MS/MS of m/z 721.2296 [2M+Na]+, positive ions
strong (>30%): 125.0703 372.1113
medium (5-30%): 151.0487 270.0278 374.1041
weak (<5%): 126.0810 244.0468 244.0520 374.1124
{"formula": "C15H19N5O3S", "precursor_ion": "C30H38N10NaO6S2+", "smiles": "CCNC(=O)CNC(=O)Nc1nnc(Cc2cccc(OC)c2)s1", "instrument": "Bruker timsTOF Pro 2", "collision_energy": "stepped 20/40/60 eV", "ccs": "247.1"}
